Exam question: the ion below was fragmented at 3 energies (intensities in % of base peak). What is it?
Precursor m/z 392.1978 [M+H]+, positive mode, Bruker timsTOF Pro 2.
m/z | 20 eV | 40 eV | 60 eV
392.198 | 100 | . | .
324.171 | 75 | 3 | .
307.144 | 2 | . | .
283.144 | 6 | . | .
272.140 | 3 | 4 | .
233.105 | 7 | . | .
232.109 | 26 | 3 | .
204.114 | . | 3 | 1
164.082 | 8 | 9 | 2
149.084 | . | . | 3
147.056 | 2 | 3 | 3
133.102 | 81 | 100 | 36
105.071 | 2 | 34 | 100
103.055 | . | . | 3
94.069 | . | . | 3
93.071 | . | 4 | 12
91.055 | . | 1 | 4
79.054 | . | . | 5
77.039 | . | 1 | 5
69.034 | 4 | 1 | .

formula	C23H25N3O3
smiles	Cc1ccc(C(C)(C)C(=O)Nc2ccc(OCc3noc(C4CC4)n3)cc2)cc1
